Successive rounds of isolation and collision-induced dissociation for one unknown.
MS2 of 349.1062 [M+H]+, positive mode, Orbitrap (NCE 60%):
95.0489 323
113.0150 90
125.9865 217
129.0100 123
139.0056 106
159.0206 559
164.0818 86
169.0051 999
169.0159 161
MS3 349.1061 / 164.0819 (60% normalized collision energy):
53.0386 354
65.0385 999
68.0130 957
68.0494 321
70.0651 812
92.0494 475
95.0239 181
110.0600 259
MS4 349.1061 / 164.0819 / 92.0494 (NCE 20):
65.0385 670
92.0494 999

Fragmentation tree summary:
C16H18ClN4O3+, minus C8H8ClNO2 gives C8H10N3O+
{"formula": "C16H17ClN4O3", "smiles": "c1c(C(=O)NC2CCN(c3cc(=O)[nH]cn3)C2)ccc(Cl)c1OC"}
